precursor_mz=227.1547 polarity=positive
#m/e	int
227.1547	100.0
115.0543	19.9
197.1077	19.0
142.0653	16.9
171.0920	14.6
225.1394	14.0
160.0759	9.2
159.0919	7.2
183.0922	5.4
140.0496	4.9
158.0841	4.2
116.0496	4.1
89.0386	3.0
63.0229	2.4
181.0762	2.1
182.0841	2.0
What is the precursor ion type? [M+H]+. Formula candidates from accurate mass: C15H18N2 (+1.9 ppm), C12H19FN2O (-3.2 ppm), C5H16F2N8 (+3.6 ppm). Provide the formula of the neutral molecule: C15H18N2. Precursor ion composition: C15H19N2+. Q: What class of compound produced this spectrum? Aminoquinolines and derivatives. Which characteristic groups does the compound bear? benzene ring; pyridine; piperidine. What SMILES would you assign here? Cc1cc(N2CCCCC2)nc2ccccc12. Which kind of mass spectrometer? Orbitrap ID-X, MSn scans merged into one pseudo-MS2. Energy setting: NCE 20/40/60/75 merged.
